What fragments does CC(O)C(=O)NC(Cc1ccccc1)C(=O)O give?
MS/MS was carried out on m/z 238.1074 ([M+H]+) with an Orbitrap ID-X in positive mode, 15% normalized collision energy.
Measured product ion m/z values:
[x 120.081; i 87; id C8H10N+ / x 166.086; i 21; id C9H12NO2+ / x 192.102; i 100; id C11H14NO2+ / x 238.107; i 5; id C12H16NO4+]
